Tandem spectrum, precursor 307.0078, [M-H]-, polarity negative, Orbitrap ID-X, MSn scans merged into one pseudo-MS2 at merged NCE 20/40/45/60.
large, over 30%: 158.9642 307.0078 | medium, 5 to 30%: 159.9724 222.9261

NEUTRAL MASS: 308.0153
PRECURSOR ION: C11H13Cl2N2O2S-
FRAGMENTS: 222.9261 C6H3Cl2NO2S-, 159.9724 C6H4Cl2N-, 158.9642 C6H3Cl2N-
FORMULA: C11H14Cl2N2O2S
RDBE: 5
GROUPS: aniline nitrogen; sulfonamide; benzene ring; piperidine; aryl chloride
SMILES: O=S(=O)(Nc1ccc(Cl)c(Cl)c1)N1CCCCC1
NAME: (3,4-dichlorophenyl)(piperidylsulfonyl)amine
